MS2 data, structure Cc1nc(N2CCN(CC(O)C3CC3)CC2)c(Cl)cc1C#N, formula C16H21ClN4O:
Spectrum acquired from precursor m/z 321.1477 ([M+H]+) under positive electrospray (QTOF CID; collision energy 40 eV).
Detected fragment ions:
(151.007 19)
(167.037 6)
(169.017 3)
(178.017 5)
(180.033 4)
(184.088 6)
(192.033 11)
(194.049 77)
(205.041 4)
(219.045 7)
(220.064 100)
(234.067 6)
